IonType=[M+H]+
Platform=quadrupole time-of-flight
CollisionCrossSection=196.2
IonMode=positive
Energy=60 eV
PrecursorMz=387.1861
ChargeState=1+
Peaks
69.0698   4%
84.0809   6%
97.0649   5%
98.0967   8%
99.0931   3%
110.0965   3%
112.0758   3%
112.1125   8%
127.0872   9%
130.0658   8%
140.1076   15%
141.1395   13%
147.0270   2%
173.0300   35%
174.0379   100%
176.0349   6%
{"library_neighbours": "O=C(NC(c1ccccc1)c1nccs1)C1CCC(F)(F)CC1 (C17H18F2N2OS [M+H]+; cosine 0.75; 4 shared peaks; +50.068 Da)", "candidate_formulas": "C20H26N4O2S (+3.0 ppm), C15H26F4N4OS (+6.4 ppm), C18H36Cl2O2S (-6.4 ppm); 90 CHNOPSFCl formulas within 10 ppm", "formula": "C20H26N4O2S", "groups": "amide, lactam, tertiary amine, benzene ring, piperazine, thiazole", "smiles": "s1ccnc1C(NC(=O)CN1CCNC(=O)C1(C)CCC)c1ccccc1"}
